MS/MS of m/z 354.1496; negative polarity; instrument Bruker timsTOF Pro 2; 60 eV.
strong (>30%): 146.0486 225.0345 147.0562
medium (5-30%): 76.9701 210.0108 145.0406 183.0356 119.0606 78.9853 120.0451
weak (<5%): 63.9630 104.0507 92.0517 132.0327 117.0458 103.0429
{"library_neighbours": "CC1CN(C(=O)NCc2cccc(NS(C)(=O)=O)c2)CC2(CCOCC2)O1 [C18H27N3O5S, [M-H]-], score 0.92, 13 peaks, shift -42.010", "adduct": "[M-H]-", "candidate_formulas": "C16H25N3O4S (+0.8 ppm), C10H26N7O3PS (+3.7 ppm), C12H18F5N7 (+7.0 ppm), C19H27ClFNS (+9.0 ppm); 56 CHNOPSFCl formulas within 10 ppm", "formula": "C16H25N3O4S", "fragments": "225.0345 C9H9N2O3S-, 147.0562 C8H7N2O-, 146.0486 C8H6N2O-", "smiles": "C(=O)(NCc1cccc(NS(C)(=O)=O)c1)N1CC(C)OC(CC)C1"}
